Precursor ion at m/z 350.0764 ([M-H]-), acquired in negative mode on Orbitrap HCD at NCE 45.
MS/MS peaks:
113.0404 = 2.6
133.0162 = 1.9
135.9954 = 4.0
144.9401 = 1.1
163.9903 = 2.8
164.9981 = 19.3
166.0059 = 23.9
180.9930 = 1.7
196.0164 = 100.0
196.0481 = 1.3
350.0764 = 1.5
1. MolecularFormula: C15H17ClF3NO3
2. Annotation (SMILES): COCc1cc(Cl)ccc1NC(=O)C1(C(F)(F)F)CCOCC1
